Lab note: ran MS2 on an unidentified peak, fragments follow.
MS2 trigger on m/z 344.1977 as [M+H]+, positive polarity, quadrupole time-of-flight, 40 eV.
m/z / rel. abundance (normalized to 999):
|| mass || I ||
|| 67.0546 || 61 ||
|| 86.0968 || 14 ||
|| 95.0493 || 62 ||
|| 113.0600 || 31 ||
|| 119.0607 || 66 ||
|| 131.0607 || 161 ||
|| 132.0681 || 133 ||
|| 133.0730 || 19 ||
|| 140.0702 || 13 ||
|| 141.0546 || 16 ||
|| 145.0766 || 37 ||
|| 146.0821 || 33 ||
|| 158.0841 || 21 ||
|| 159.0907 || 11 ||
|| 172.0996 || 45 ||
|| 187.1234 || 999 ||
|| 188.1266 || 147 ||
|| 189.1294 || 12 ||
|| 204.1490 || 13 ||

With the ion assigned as [M+H]+, the free molecule has mass 344.1977 - 1.0073 = 343.1904.
Within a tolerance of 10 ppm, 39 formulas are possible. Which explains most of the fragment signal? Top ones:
C19H25N3O3 +2.4 ppm, 100%
C13H26N7O2P +5.4 ppm, 100%
C12H22FN9O2 +6.9 ppm, 100%
C14H23F2N7O -8.1 ppm, 99%
Rather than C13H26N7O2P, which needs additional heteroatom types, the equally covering C19H25N3O3 is selected (+2.4 ppm, RDBE 9).
Taking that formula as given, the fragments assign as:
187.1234 C12H15N2+, loss of C7H11NO3
132.0681 C8H8N2+, loss of C11H18NO3
131.0607 C8H7N2+, loss of C11H19NO3
119.0607 C7H7N2+, loss of C12H19NO3
95.0493 C6H7O+, loss of C13H19N3O2
It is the C19H25N3O3 compound drawn as CCC(C)C(NC(=O)C1CCC(C(=O)O)C1)c1nc2ccccc2[nH]1.
